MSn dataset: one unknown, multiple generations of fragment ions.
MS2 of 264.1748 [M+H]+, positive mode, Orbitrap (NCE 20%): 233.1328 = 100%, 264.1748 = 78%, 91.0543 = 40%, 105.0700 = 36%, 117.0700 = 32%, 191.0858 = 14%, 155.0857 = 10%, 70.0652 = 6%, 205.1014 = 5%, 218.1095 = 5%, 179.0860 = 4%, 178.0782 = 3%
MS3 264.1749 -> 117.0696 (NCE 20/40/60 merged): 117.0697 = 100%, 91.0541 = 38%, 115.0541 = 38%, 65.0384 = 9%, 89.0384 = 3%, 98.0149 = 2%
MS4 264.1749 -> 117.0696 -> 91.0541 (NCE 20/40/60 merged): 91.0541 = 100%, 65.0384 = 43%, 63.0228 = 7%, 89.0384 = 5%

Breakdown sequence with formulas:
C19H22N+ -(C10H13N)-> C9H9+ -(C2H2)-> C7H7+
- Formula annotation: C19H21N
- What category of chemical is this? Dibenzocycloheptenes
- Top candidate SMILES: CNCCC=C1c2ccccc2CCc2ccccc21
- What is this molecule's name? nortriptyline
